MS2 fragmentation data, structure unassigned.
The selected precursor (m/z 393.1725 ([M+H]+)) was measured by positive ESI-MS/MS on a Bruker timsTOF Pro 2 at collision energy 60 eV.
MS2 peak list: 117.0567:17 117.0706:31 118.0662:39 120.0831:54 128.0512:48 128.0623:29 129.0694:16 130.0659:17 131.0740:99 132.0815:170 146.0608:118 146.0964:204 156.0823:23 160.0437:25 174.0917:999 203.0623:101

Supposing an [M+H]+ ion, M works out to 393.1725 - 1.0073 = 392.1652 Da.
Elemental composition C22H21FN4O2 (+0.9 ppm, RDBE 14), picked from 118 formulas within 10 ppm.
Diagnostic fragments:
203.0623 C11H8FN2O+, loss of C11H14N2O
174.0917 C11H12NO+, loss of C11H10FN3O
146.0964 C10H12N+, loss of C12H10FN3O2
All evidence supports C22H21FN4O2 with the connectivity n1c(C(=O)NC(C)c2ccc3c(c2)CCC(=O)N3)ccn1-c1ccc(F)cc1C.
